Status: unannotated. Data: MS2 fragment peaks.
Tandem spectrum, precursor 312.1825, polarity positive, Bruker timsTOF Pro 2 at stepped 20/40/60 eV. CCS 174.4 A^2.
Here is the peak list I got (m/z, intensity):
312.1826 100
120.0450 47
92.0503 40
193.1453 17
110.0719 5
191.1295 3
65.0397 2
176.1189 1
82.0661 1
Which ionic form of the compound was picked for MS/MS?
[M+H]+
What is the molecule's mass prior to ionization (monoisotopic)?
311.1746
The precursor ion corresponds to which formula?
C17H22N5O+
Fragment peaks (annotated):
193.1453 C10H17N4+, 120.0450 C7H6NO+, 92.0503 C6H6N+
What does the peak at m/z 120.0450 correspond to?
C7H6NO+
What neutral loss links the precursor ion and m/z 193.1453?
C7H5NO
From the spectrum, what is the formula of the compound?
C17H21N5O
From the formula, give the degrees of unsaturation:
10
Which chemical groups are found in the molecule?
amide, pyridine, piperidine
Elucidated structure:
Cc1ccncc1C(=O)N1CCC(c2nnc3n2CCC3)CC1
